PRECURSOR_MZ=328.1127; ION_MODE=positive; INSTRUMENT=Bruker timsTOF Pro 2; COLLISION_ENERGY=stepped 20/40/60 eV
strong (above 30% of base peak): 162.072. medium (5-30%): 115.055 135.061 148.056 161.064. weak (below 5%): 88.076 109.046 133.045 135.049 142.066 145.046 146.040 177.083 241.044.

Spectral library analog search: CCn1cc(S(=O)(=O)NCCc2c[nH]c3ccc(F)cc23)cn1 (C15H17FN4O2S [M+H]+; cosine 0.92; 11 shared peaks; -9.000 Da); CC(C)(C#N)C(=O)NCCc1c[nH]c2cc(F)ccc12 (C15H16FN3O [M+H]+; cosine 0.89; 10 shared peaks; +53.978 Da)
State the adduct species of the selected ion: [M+H]+
Neutral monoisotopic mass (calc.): 327.1053
From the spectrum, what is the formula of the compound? C14H18FN3O3S
Which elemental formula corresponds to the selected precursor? C14H19FN3O3S+
Exercise: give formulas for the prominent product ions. 162.072 C10H9FN+, 148.056 C9H7FN+, 88.076 C4H10NO+
Substance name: N-[2-(6-fluoro-1H-indol-3-yl)ethyl]morpholine-4-sulfonamide
Structure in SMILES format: O=S(=O)(NCCc1c[nH]c2cc(F)ccc12)N1CCOCC1
